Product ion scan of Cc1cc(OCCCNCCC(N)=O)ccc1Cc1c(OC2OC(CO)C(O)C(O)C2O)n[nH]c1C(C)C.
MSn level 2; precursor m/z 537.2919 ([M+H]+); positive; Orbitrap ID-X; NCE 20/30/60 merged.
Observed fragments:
m/z: 44.0494 70.0649 97.0395 124.0630 129.1022 139.0866 178.1229 237.1601 273.1604 316.2023 375.2394
rel. int.: 11.6 5.8 2.3 3.3 11.8 100.0 11.3 17.5 5.5 11.8 29.5
